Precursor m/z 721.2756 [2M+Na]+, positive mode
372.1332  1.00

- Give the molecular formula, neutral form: C17H20FN3O4
- Which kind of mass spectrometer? Bruker timsTOF Pro 2
- Energy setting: 20 eV
- Collision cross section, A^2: 254.3
